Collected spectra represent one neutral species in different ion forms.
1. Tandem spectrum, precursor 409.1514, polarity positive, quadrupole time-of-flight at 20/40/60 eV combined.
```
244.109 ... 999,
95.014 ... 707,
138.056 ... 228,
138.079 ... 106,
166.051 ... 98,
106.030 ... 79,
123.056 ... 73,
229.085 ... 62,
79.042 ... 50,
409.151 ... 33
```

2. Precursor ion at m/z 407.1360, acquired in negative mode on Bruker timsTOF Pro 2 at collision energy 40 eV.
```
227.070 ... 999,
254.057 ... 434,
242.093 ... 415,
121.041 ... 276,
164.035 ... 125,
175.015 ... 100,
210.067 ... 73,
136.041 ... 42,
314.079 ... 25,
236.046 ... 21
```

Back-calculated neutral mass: 408.1441 from 409.1514 as [M+H]+; 408.1433 from 407.1360 as [M-H]-.
- Give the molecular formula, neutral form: C21H20N4O5
- Which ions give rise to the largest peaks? from the [M+H]+ precursor, 244.109 C13H14N3O2+, 166.051 C8H8NO3+, 138.079 C7H10N2O+, 138.056 C7H8NO2+, 95.014 C5H3O2+
- Which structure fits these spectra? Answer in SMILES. COc1cc(NC(=O)C(C)NC(=O)c2ccoc2)ccc1NC(=O)c1cccnc1
